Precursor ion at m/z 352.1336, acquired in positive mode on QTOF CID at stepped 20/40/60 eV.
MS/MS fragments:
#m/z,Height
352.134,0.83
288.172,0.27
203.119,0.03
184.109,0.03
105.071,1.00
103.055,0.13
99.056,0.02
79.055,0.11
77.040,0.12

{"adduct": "[M+H]+", "diagnostic_ions": "77.040 = phenyl", "formula": "C16H21N3O4S", "smiles": "CCc1nnc(C2CN(S(=O)(=O)CCc3ccccc3)CCO2)o1", "name": "2-(5-ethyl-1,3,4-oxadiazol-2-yl)-4-(2-phenylethanesulfonyl)morpholine"}
